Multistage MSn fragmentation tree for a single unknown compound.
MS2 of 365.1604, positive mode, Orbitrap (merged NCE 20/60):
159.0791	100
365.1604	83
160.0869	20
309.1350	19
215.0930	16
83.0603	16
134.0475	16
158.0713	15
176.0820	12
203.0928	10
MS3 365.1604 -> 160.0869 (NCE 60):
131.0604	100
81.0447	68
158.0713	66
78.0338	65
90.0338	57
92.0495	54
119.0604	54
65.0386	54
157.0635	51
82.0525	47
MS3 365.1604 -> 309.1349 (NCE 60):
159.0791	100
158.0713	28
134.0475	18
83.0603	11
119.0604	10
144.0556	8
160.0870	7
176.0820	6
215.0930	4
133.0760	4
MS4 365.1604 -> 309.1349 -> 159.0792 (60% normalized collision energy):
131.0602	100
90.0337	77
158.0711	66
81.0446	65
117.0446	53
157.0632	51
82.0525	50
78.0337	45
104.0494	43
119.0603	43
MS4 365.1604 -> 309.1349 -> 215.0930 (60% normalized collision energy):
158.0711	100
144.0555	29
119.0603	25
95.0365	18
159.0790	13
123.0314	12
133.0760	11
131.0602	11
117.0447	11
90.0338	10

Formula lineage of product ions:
C20H21N4O3+ -(C11H11NO3)-> C9H10N3+
C20H21N4O3+ -(C3H4O)-> C17H17N4O2+ -(C8H8NO2)-> C9H9N3+
C20H21N4O3+ -(C3H4O)-> C17H17N4O2+ -(C6H6O)-> C11H11N4O+
ADDUCT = [M+H]+
FORMULA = C20H20N4O3
SMILES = Cc1nccn1-c1ccnc(C(=O)NCCc2ccc3c(c2)OCCO3)c1
